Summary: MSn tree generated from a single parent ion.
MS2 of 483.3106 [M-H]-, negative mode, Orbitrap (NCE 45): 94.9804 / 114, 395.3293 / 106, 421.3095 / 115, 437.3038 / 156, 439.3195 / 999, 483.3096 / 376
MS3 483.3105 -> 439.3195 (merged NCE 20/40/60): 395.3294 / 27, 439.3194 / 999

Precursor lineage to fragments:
C30H43O5- -(CO2)-> C29H43O3-
Formula	C30H44O5
Class	Prenol lipids / Triterpenoids
Np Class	Terpenoids / Triterpenoids / Lupane triterpenoids
Smiles	C=C(C)C1CCC2(C(=O)O)CCC3(C(=O)O)C(CCC4C5(C)CCC(=O)C(C)(C)C5CCC43C)C12
